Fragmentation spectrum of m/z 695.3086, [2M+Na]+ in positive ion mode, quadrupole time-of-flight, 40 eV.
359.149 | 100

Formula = C19H20N4O2
Fragments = 359.149 C19H20N4NaO2+
